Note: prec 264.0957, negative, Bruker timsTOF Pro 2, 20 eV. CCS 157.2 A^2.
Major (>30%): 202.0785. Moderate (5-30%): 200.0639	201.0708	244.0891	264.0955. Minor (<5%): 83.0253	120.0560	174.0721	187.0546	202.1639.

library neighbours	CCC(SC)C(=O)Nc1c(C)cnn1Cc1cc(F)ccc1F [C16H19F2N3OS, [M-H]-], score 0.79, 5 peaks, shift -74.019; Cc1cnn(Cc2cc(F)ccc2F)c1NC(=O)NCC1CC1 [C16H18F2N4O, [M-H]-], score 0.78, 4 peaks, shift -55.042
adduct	[M-H]-
candidate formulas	C13H13F2N3O (+1.2 ppm), C10H14F3N3O2 (-3.1 ppm), C10H20ClN3OS (+5.3 ppm), C12H18ClF2NO (-5.7 ppm), C9H20N3O2PS (+6.0 ppm); 16 CHNOPSFCl formulas within 10 ppm
formula	C13H13F2N3O
fragments	244.0891 C13H11FN3O-, 202.0785 C11H9FN3-
groups	amide; benzene ring; pyrazole; aryl fluoride
smiles	CC(=O)Nc1c(C)cnn1Cc1cc(F)ccc1F
